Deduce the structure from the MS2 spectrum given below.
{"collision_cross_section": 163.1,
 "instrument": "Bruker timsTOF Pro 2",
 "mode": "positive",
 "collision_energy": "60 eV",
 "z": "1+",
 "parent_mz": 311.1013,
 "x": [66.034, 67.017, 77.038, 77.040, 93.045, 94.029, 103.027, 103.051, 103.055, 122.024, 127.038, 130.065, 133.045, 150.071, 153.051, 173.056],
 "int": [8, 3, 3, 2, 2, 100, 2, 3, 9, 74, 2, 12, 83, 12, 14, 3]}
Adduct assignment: [M+H]+. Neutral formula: C15H13F3N2O2. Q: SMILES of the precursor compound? O=C(NCCc1ccccc1C(F)(F)F)c1cccnc1O.
